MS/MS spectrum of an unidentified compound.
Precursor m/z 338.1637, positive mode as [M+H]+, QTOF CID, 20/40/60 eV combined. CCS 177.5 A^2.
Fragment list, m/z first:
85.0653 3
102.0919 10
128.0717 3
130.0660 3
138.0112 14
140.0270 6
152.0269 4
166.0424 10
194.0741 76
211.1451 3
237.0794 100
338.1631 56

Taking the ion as [M+H]+, the neutral mass is 338.1637 - 1.0073 = 337.1564 Da.
Formula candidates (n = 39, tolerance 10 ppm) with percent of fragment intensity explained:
C17H24ClN3O2 +2.1 ppm, 100%
C16H24N3O3P +2.7 ppm, 100%
C15H20FN5O3 +4.2 ppm, 100%
C13H22F3N5S +4.8 ppm, 91%
C18H19N5O2 +7.6 ppm, 100%
Peak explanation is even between C17H24ClN3O2 and C18H19N5O2. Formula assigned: C17H24ClN3O2 (+2.1 ppm, RDBE 7).
Main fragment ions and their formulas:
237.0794 C12H14ClN2O+, loss of C5H11NO
194.0741 C11H13ClN+, loss of C6H12N2O2
166.0424 C9H9ClN+, loss of C8H16N2O2
138.0112 C7H5ClN+, loss of C10H20N2O2
102.0919 C5H12NO+, loss of C12H13ClN2O
Bond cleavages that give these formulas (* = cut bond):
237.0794 *C(=O)NC1CCCN(c2ccccc2Cl)C1
194.0741 *C1CCCN(c2ccccc2Cl)C1
102.0919 *N1CCCC1CO
Structure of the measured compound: (2R)-N-[1-(2-chlorophenyl)piperidin-3-yl]-2-(hydroxymethyl)pyrrolidine-1-carboxamide, C17H24ClN3O2, O=C(NC1CCCN(c2ccccc2Cl)C1)N1CCCC1CO.
